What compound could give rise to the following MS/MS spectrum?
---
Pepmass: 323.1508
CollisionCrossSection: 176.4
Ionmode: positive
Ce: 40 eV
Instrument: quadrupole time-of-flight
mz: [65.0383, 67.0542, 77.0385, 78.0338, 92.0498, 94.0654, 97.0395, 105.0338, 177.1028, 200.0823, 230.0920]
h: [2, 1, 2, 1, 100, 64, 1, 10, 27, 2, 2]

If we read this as [M+H]+, the neutral should be 323.1508 - 1.0073 = 322.1435 Da.
Mass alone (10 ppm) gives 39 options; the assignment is C18H18N4O2, error +1.7 ppm, RDBE 12.
Consistent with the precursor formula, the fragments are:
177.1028 C10H13N2O+, loss of C8H6N2O
94.0654 C6H8N+, loss of C12H11N3O2
92.0498 C6H6N+, loss of C12H13N3O2
Here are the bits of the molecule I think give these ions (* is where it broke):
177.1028 *C1COCCN1Cc1cccnc1
94.0654 *Cc1cccnc1
92.0498 *Cc1cccnc1
In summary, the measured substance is c1ccc(-c2nc(C3COCCN3Cc3cccnc3)no2)cc1, of composition C18H18N4O2.
Without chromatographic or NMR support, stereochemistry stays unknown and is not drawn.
